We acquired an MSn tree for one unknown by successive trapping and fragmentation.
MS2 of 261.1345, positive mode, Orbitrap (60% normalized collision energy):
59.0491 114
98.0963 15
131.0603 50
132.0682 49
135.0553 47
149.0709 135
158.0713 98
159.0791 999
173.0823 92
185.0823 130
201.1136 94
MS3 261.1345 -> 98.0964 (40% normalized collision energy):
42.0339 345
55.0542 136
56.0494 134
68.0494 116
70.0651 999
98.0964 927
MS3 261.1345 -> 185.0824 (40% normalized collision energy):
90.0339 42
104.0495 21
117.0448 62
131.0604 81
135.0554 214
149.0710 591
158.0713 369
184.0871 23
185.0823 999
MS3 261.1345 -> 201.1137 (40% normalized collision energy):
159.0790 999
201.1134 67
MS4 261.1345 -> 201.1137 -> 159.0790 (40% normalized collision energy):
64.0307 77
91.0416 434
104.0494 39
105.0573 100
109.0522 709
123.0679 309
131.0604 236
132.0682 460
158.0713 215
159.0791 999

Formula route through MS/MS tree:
C13H17N4O2+ -(C3H8O2)-> C10H9N4+
C13H17N4O2+ -(C2H4O2)-> C11H13N4+ -(C2H4N)-> C9H9N3+
Adduct	[M+H]+
Formula	C13H16N4O2
Smiles	C(C)(OC)C(=O)NCc1ccnc(-n2ccnc2)c1
